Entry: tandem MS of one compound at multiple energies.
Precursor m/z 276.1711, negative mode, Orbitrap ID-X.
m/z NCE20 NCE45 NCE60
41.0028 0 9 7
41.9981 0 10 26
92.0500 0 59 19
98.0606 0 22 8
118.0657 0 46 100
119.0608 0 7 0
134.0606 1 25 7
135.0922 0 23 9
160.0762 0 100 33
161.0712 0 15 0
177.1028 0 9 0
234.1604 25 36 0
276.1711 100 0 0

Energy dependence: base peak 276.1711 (C15H22N3O2-) at low CE -> 118.0657 (C8H8N-) at high CE.
Q: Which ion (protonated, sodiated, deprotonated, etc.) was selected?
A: [M-H]-
Q: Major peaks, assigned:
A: 234.1604 C13H20N3O-, 161.0712 C9H9N2O-, 160.0762 C10H10NO-, 135.0922 C8H11N2-, 134.0606 C8H8NO-, 118.0657 C8H8N-, 98.0606 C5H8NO-, 92.0500 C6H6N-
Q: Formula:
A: C15H23N3O2
Q: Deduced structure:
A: C(CCNC)C(=O)NC(C)c1cccc(NC(C)=O)c1
